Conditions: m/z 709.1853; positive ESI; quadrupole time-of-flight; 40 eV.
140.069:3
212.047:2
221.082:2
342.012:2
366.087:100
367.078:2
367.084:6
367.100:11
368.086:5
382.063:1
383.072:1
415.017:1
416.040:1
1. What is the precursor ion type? [2M+Na]+
2. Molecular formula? C17H17N3O3S
3. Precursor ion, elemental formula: C34H34N6NaO6S2+
4. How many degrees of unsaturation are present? 11
5. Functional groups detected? phenol; thioether; benzene ring
6. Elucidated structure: n1(CC=C)c(C)nnc1SCc1cc(=O)oc2c(C)c(O)ccc12
7. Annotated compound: 7-hydroxy-8-methyl-4-({[5-methyl-4-(prop-2-en-1-yl)-4H-1,2,4-triazol-3-yl]sulfanyl}methyl)-2H-chromen-2-one
